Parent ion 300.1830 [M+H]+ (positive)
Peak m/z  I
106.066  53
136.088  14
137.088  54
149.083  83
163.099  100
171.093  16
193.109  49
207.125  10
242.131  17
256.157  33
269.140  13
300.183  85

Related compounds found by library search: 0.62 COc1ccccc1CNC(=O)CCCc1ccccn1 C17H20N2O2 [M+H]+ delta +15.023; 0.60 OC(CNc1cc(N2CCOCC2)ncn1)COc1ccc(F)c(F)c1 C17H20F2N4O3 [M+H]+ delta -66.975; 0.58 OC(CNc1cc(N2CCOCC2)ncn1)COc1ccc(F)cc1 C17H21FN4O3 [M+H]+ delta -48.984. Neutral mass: 299.1746. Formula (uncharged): C16H21N5O. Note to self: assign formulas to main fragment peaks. 269.140 C15H17N4O+; 256.157 C14H18N5+; 207.125 C10H15N4O+; 193.109 C9H13N4O+; 163.099 C8H11N4+; 149.083 C7H9N4+; 136.088 C7H10N3+; 106.066 C7H8N+. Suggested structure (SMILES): Cc1cccc(CN(C)c2ccnc(N3CCOCC3)n2)n1. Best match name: N-methyl-N-[(6-methylpyridin-2-yl)methyl]-2-(morpholin-4-yl)pyrimidin-4-amine. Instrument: Bruker timsTOF Pro 2. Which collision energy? 40 eV. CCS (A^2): 172.3.
